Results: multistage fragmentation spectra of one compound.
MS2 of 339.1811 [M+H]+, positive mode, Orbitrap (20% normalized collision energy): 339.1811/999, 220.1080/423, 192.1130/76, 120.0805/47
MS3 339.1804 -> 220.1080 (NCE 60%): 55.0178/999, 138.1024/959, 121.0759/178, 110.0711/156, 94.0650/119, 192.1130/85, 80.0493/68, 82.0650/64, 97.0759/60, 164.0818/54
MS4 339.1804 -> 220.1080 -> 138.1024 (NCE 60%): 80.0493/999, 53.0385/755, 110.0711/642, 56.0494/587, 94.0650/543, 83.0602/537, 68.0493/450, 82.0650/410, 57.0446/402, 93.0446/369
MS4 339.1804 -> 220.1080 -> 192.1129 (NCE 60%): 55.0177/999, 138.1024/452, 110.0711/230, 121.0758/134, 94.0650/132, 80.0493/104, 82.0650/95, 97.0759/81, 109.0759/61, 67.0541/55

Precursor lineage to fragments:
C19H23N4O2+ -(C8H9N)-> C11H14N3O2+ -(C4H2O2)-> C7H12N3+
C19H23N4O2+ -(C8H9N)-> C11H14N3O2+ -(CO)-> C10H14N3O+
formula	C19H22N4O2
smiles	Cc1ccc(N2CC(C(=O)Nc3c4c(nn3C)CCC4)CC2=O)cc1
